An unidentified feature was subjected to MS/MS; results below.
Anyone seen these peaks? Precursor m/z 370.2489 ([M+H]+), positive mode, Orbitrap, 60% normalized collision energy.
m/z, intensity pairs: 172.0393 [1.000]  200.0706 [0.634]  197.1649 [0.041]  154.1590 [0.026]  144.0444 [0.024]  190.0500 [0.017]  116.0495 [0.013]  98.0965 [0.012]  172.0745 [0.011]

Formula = C22H31N3O2
Smiles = CCCCN1CCC(CNC(=O)c2c3n(c4ccccc24)CCCO3)CC1
Name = Piboserod
